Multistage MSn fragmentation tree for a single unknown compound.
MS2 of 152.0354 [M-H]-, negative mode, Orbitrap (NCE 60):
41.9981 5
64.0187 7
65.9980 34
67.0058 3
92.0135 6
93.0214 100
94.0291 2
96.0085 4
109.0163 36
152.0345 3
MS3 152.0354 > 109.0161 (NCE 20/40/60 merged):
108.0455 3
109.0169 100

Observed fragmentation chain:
C7H6NO3- -(C2H3O)-> C5H3NO2-
{"formula": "C7H7NO3", "smiles": "C(=O)(OC)c1ccc(O)cn1"}
